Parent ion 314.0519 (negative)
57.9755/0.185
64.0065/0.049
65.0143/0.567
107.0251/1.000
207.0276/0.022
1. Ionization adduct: [M-H]-
2. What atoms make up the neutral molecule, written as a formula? C14H10FN5OS
3. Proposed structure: Cc1oncc1-c1nn2c(Cc3ccccc3F)nnc2s1
4. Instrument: Orbitrap ID-X
5. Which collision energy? NCE 60
